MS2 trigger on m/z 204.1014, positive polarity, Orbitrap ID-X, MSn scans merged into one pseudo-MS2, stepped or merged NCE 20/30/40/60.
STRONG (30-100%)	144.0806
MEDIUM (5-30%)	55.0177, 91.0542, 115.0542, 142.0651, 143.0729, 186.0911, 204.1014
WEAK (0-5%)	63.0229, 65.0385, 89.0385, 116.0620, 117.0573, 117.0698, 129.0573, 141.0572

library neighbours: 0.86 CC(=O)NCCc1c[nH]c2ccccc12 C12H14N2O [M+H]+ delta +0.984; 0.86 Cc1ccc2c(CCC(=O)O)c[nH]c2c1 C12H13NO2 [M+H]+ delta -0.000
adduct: [M+H]+
neutral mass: 203.0946
formula: C12H13NO2
fragments: 186.0911 C12H12NO+; 144.0806 C10H10N+; 143.0729 C10H9N+; 115.0542 C9H7+; 55.0177 C3H3O+
smiles: Cc1cccc2[nH]cc(CCC(=O)O)c12
name: 3-(4-methyl-1H-indol-3-yl)propanoic acid
